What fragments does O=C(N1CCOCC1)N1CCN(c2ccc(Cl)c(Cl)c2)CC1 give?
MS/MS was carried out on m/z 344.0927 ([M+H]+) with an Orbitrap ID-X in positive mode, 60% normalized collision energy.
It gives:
42.0336 13 C2H4N+
45.0332 2 C2H5O+
70.0284 100 C3H4NO+
114.0546 43 C5H8NO2+
166.0418 8 C9H9ClN+
215.0142 3 C9H9Cl2N2+
228.0221 2
257.0249 3 C11H11Cl2N2O+
